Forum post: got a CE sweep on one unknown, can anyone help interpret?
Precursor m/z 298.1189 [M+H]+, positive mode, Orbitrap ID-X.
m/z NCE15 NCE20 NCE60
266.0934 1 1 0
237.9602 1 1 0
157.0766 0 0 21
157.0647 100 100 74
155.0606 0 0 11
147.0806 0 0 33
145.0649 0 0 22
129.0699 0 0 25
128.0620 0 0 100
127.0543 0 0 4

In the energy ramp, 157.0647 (C11H9O+) starts as the base peak and 128.0620 (C10H8+) ends as it.
Identify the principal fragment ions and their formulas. 157.0647 C11H9O+, 145.0649 C10H9O+, 129.0699 C10H9+, 128.0620 C10H8+. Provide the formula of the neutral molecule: C16H15N3O3. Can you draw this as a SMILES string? COC(=O)c1[nH]ncc1NC(=O)c1ccc2c(c1)CCC=C2.
